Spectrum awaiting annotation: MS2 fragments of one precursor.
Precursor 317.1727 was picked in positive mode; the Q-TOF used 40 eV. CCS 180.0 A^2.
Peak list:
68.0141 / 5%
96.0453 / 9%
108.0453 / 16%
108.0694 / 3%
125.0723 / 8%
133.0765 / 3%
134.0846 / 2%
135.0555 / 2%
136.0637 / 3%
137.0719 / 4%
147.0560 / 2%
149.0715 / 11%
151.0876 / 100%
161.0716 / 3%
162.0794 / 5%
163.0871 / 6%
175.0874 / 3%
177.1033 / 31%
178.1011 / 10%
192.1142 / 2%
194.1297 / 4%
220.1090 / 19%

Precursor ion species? [M+H]+. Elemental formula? C15H20N6O2. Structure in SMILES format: CCn1nncc1C(=O)N1CCN(c2cc(OC)ccn2)CC1.
